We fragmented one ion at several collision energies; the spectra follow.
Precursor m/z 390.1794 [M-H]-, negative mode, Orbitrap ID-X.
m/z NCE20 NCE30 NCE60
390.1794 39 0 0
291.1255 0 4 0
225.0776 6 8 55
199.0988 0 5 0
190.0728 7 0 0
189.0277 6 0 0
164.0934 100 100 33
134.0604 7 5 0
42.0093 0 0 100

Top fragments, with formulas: 225.0776 C12H9N4O-; 164.0934 C7H10N5-
Anyone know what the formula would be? C19H21N9O
Compound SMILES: CC1=C(C(=O)Nc2cccc(-c3n[nH]c(C4CC4)n3)c2)C(C)n2nnnc2N1C
